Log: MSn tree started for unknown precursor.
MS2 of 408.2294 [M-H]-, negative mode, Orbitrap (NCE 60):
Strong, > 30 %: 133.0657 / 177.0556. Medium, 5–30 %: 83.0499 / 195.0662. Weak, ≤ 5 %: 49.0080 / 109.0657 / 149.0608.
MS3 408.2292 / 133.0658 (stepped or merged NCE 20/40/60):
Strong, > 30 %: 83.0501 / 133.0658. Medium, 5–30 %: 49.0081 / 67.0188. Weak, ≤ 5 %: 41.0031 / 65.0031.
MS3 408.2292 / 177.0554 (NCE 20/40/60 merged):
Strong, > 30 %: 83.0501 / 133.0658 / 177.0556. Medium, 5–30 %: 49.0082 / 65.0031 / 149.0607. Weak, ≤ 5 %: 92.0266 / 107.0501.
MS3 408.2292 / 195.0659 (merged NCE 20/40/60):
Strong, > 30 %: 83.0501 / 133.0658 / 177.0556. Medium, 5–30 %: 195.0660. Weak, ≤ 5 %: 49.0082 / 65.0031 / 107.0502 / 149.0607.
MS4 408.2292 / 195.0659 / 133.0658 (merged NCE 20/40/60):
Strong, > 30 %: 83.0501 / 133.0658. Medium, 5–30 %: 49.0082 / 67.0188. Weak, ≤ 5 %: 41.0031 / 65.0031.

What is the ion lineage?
C24H30N3O3-, minus C15H21N3O2 gives C9H9O-
C24H30N3O3-, minus C14H21N3 gives C10H9O3-
1. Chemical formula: C24H31N3O3
2. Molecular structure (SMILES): CC(C)c1cc(C(=O)N2Cc3ccc(CN4CCN(C)CC4)cc3C2)c(O)cc1O
3. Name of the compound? Onalespib
